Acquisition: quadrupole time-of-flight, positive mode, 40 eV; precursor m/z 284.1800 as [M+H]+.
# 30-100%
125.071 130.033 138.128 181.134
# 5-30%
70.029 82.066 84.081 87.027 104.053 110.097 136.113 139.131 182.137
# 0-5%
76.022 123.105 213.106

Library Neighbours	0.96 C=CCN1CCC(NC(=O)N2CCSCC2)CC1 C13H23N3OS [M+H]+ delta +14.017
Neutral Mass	283.1718
Formula	C14H25N3OS
Diagnostic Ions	84.081 = tetrahydropyridinium (piperidine type)
Groups	tertiary amine, urea, thioether, piperidine
Smiles	C=C(C)CN1CCC(NC(=O)N2CCSCC2)CC1
